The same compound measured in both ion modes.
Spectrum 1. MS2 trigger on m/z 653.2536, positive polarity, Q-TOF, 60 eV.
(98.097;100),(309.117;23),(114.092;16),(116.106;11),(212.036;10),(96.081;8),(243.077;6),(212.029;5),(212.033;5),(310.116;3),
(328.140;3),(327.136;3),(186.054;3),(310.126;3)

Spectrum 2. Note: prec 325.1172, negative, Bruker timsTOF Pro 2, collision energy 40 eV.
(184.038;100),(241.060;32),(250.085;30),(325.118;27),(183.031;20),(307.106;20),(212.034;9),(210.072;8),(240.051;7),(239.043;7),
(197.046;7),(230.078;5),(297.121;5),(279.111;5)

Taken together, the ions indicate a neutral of 326.1232 from 653.2536 as [2M+H]+, 326.1245 from 325.1172 as [M-H]-.
Q: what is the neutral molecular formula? C16H17F3N2O2
Fragment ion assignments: from the [M-H]- precursor, 307.106 C16H14F3N2O-, 241.060 C11H8F3N2O-, 212.034 C10H5F3NO-, 184.038 C9H5F3N-, 183.031 C9H4F3N-
Write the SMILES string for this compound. CN(C(=O)c1cc2ccc(C(F)(F)F)cc2[nH]1)C1CCCC1O
